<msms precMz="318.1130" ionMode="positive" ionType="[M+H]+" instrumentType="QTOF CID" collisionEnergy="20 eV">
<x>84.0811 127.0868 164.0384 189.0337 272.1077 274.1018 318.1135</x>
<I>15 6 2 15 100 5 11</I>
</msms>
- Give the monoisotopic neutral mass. 317.1045
- Candidate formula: C12H19N3O5S
- What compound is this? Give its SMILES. O(C)CCn1cc(S(=O)(=O)N2CCCCC2C(=O)O)cn1
